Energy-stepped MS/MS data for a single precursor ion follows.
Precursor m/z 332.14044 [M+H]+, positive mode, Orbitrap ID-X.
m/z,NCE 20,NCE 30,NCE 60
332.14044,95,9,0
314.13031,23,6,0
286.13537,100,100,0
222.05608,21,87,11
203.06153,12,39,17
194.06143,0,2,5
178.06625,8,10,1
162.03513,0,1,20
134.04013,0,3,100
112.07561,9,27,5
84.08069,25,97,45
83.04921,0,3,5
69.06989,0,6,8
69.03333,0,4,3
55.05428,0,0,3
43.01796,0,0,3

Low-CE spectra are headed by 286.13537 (C16H17FN3O+); high-CE spectra are headed by 134.04013 (C8H5FN+).
{"fragments": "314.13031 C17H17FN3O2+; 286.13537 C16H17FN3O+; 203.06153 C11H8FN2O+; 162.03513 C9H5FNO+; 134.04013 C8H5FN+; 112.07561 C6H10NO+; 84.08069 C5H10N+", "formula": "C17H18FN3O3", "smiles": "Cc1oc(-c2ccccc2F)nc1C(=O)NC1C(=O)NCCC1C"}
